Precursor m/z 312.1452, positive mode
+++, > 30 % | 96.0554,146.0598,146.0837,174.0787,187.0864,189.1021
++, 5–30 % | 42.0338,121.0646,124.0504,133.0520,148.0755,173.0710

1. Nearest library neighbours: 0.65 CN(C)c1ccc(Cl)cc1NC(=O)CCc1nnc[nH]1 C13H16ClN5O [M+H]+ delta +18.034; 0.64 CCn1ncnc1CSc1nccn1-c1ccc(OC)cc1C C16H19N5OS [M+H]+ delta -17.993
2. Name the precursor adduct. [M+H]+
3. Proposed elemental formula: C16H17N5O2
4. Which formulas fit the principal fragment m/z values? 189.1021 C11H13N2O+; 174.0787 C10H10N2O+; 96.0554 C4H6N3+
5. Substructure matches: amide; methoxy; benzene ring; pyrazole
6. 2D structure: COc1ccc(-c2cc(C(=O)Nc3cnn(C)c3)n(C)n2)cc1
7. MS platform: Orbitrap ID-X
8. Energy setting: NCE 60%
